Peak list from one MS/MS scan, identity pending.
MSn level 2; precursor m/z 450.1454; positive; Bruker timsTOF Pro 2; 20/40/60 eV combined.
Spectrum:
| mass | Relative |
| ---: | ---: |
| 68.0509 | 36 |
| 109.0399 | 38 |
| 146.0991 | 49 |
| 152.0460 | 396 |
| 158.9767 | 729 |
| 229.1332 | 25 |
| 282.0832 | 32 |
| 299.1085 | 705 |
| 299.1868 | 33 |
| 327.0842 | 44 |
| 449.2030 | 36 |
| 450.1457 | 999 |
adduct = [M+H]+
formula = C21H25Cl2N5O2
smiles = O=C(NCc1nccc(=O)[nH]1)N1CCCC2(CCN(Cc3ccc(Cl)c(Cl)c3)C2)C1
